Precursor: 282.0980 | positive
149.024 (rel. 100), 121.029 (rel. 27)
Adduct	[M+H]+
Neutral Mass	281.0899
Formula	C13H15NO6
Fragments	149.024 C8H5O3+; 121.029 C7H5O2+
Rdbe	7
Smiles	COCCC(NC(=O)c1ccc2c(c1)OCO2)C(=O)O
Name	2-[(1,3-dioxaindan-5-yl)formamido]-4-methoxybutanoic acid
Instrument	Bruker timsTOF Pro 2
Collision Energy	40 eV
Ccs	160.8
